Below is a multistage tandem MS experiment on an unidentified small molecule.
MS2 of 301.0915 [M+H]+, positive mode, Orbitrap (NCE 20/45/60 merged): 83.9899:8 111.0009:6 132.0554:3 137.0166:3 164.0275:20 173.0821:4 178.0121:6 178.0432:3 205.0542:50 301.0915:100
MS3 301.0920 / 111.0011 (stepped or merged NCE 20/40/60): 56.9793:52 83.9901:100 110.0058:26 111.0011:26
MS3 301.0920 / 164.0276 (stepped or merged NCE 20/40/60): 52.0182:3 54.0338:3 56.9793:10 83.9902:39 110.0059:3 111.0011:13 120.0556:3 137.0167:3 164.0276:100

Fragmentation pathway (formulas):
C15H14FN4S+, minus C11H11FN2 gives C4H3N2S+
Give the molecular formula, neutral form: C15H13FN4S
Suggested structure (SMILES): Cc1cc(C)n(-c2nccnc2Sc2ccccc2F)n1
Q: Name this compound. 2-(3,5-dimethyl-1H-pyrazol-1-yl)-3-[(2-fluorophenyl)sulfanyl]pyrazine
